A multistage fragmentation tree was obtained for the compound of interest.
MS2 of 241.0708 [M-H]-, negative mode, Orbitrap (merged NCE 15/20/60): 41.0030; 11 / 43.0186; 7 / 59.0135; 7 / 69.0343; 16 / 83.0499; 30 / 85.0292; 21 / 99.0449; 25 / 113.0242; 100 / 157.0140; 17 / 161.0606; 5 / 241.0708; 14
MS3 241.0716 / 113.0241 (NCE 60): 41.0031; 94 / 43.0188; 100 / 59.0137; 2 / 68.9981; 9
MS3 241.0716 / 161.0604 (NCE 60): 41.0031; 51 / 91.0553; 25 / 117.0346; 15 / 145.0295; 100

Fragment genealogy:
C11H13O6-, minus C6H8O3 gives C5H5O3-
C11H13O6-, minus CH4O4 gives C10H9O2-
{"formula": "C11H14O6", "class": "Organoheterocyclic compounds > Dihydrofurans > Furanones", "name": "Massarilactone D", "smiles": "CC=CC1OC2=C(C(=O)OC2(C)O)C(O)C1O", "reported_from": "Carpobrotus edulis"}
